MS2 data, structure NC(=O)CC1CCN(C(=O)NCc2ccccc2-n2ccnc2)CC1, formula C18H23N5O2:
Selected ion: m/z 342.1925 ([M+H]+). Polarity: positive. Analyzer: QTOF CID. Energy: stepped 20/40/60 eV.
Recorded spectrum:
82.0657 : 11 | 103.0547 : 3 | 126.0921 : 13 | 130.0658 : 13 | 143.1184 : 5
152.0714 : 4 | 156.0687 : 7 | 157.0767 : 22 | 169.0979 : 5 | 200.0828 : 62
342.1934 : 100
CCS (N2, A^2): 176.2
